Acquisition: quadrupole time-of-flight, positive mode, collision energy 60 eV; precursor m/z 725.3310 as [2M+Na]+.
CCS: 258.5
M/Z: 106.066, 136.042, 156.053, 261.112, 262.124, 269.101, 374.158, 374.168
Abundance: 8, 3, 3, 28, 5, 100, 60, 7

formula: C19H21N5O2
smiles: c1cccc2c1nc(NC(=O)C(C)NC(C)=O)n2CCc1ccccn1
name: 2-acetamido-N-{1-[2-(pyridin-2-yl)ethyl]-1H-1,3-benzodiazol-2-yl}propanamide
